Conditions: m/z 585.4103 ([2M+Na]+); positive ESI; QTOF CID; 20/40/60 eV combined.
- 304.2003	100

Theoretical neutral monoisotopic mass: 281.2103
Molecular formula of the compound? C15H27N3O2
Major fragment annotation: 304.2003 C15H27N3NaO2+
